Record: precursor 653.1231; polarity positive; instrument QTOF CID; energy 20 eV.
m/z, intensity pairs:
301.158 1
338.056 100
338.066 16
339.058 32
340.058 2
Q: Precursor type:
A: [2M+Na]+
Q: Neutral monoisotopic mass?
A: 315.0678
Q: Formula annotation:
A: C15H13N3O3S
Q: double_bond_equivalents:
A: 11
